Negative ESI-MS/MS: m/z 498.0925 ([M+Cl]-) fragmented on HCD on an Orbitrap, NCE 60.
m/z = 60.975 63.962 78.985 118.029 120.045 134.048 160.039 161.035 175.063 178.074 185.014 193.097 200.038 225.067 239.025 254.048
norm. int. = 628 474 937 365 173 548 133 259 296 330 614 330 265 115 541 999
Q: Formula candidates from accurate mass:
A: C21H25N3O5S2 (-1.0 ppm), C20H25Cl2F2N3O3 (-2.2 ppm), C26H23Cl2N3O (+2.8 ppm), C21H28ClF2NO2S2 (+2.8 ppm), C17H18F5N7OS (+3.7 ppm); 150 CHNOPSFCl formulas within 5 ppm
Q: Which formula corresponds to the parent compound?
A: C21H25N3O5S2
Q: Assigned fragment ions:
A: 78.985 CH3O2S-; 63.962 O2S-; 60.975 CHOS-
Q: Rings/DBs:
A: 11
Q: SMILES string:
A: COc1ccc(N(C(C)C(=O)NN=Cc2ccc(OC3CSC3)cc2)S(C)(=O)=O)cc1
